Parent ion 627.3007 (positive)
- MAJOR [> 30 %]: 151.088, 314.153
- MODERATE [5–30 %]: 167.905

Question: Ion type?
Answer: [2M+H]+
Question: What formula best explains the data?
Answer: C14H23N3O3S
Question: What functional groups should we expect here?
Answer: amide; sulfone; pyrazole
Question: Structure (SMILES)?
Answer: S1(=O)(=O)CCN(C(=O)c2cnn(CC(C)C)c2)CCC1C
Question: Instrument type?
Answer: Bruker timsTOF Pro 2
Question: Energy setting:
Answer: 60 eV
Question: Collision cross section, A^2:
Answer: 232.2
